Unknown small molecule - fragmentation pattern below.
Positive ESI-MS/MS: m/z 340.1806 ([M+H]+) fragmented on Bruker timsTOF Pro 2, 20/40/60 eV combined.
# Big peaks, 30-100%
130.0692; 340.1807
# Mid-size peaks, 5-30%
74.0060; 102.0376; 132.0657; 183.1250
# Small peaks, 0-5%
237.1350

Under [M+H]+, neutral M equals 340.1806 - 1.0073 = 339.1733 Da.
Formula: C15H25N5O2S, +1.3 ppm, RDBE 6 (one of 31 candidates at 10 ppm).
Breaking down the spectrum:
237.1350 C11H17N4O2+, loss of C4H9NS
183.1250 C8H15N4O+, loss of C7H11NOS
130.0692 C6H12NS+, loss of C9H14N4O2
102.0376 C4H8NS+, loss of C11H18N4O2
74.0060 C2H4NS+, loss of C13H22N4O2
Candidate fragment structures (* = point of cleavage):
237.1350 *C(C)C(=O)N1CCOC(c2nncn2CC)C1
183.1250 *N1CCOC(c2nncn2CC)C1
130.0692 *C(C)N1CCSCC1
102.0376 *N1CCSCC1
In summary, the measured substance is CCn1cnnc1C1CN(C(=O)C(C)N2CCSCC2)CCO1, of composition C15H25N5O2S.
